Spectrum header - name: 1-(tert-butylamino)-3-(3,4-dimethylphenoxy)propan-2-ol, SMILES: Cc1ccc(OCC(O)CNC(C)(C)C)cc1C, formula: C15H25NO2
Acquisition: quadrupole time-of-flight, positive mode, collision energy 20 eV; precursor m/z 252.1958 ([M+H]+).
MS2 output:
Big peaks (>30%): 196.134 [C11H18NO2+] | Mid-size peaks (5-30%): 74.060 [C3H8NO+] 161.097 [C11H13O+] 252.197 [C15H26NO2+] | Small peaks (<5%): 123.081 [C8H11O+] 135.081 [C9H11O+] 149.097 [C10H13O+]
